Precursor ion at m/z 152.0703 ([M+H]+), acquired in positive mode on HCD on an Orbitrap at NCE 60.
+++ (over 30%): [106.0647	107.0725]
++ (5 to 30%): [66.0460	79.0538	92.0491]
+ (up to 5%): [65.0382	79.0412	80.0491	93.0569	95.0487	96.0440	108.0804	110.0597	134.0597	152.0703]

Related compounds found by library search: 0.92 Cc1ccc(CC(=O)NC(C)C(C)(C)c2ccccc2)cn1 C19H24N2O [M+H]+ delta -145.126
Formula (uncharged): C8H9NO2
Precursor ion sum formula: C8H10NO2+
So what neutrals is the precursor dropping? CH2O2 (formic acid (or H2O + CO)) to 106.0647; C2H4O2 (acetic acid) to 92.0491
Structure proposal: Cc1ncccc1CC(=O)O
